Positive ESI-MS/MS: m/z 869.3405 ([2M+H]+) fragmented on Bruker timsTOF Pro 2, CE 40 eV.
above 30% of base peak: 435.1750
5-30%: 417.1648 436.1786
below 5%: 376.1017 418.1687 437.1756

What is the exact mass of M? 434.1676. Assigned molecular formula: C22H27FN2O4S. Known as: N-ethyl-3-({3-[(4-fluorophenyl)methyl]-3-(hydroxymethyl)pyrrolidin-1-yl}sulfonyl)-N-methylbenzamide. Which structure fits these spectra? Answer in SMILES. c1(F)ccc(CC2(CO)CCN(S(=O)(=O)c3cccc(C(=O)N(C)CC)c3)C2)cc1.
